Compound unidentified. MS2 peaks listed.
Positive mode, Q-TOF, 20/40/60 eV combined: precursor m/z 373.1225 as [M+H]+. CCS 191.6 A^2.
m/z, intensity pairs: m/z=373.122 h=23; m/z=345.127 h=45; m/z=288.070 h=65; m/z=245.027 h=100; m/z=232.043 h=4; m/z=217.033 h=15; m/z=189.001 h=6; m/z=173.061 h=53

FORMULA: C19H20N2O4S
NAME: 4-[5-(2,3-dihydro-1,4-benzodioxin-6-yl)thiophene-2-carbonyl]-3,3-dimethylpiperazin-2-one
SMILES: CC1(C)C(=O)NCCN1C(=O)c1ccc(-c2ccc3c(c2)OCCO3)s1
